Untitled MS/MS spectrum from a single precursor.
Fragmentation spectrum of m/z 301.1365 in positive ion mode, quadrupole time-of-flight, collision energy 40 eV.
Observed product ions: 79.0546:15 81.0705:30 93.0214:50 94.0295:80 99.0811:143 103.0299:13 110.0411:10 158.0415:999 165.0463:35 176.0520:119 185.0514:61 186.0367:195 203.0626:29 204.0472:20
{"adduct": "[M+H]+", "precursor_ion": "C14H19F2N2O3+", "fragments": "186.0367 C8H6F2NO2+, 165.0463 C8H6FN2O+, 158.0415 C7H6F2NO+, 99.0811 C6H11O+, 93.0214 C5H3NO+", "formula": "C14H18F2N2O3", "rdbe": "6", "groups": "amide, pyridine", "smiles": "CC1(NC(=O)c2cccc(OCC(F)F)n2)CCCOC1"}
